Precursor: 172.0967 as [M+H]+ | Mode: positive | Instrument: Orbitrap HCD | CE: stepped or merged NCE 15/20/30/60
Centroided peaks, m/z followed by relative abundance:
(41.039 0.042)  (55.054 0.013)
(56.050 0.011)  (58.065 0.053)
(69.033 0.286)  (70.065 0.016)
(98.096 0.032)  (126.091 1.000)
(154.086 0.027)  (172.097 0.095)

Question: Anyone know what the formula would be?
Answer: C8H13NO3
Question: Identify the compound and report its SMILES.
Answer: OC(=O)C(CC)N1CCCC1=O
